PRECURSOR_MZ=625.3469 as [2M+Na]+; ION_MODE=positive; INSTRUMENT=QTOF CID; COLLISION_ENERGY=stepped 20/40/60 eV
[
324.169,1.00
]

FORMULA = C17H23N3O2
FRAGMENTS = 324.169 C17H23N3NaO2+
